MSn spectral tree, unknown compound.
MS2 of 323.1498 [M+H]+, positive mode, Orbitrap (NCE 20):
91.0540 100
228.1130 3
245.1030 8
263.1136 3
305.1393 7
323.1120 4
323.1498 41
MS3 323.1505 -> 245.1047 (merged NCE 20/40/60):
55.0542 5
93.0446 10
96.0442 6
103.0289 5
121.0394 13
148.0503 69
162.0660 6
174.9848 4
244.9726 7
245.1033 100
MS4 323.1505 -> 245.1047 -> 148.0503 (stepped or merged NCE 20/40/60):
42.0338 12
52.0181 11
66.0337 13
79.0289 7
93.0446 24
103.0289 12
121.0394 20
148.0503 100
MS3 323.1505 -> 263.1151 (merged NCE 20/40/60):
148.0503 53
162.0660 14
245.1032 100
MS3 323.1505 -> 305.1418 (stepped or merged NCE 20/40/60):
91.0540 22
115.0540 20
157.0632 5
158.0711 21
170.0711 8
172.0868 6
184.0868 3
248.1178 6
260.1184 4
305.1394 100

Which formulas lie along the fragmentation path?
C18H19N4O2+ -(C6H6)-> C12H13N4O2+ -(C5H7NO)-> C7H6N3O+
C18H19N4O2+ -(H2O)-> C18H17N4O+
Suggest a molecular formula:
C18H18N4O2
Propose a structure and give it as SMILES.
O=C1CC(Cn2ccn3nccc3c2=O)CN1Cc1ccccc1
